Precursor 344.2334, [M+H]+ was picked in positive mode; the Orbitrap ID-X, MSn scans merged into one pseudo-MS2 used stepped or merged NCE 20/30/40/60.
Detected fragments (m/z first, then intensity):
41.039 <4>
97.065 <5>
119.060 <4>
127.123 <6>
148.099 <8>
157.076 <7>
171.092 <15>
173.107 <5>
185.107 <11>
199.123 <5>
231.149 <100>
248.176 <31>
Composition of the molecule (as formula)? C20H29N3O2
rdbe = 8
Structure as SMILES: CC1(C)CC1C(=O)N1CCC(c2nccc(C3CCOCC3)n2)CC1
